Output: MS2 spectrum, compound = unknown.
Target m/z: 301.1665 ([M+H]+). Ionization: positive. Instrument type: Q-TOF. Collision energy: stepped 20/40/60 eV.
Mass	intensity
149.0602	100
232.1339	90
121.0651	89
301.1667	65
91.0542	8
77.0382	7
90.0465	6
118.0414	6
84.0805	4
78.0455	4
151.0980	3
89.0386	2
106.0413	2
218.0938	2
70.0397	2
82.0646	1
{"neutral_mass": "300.1586", "precursor_ion": "C16H21N4O2+", "fragments": "232.1339 C14H18NO2+; 149.0602 C9H9O2+; 121.0651 C8H9O+", "formula": "C16H20N4O2", "smiles": "COC(=O)c1ccc(CN2CCCCC2c2nnc[nH]2)cc1"}
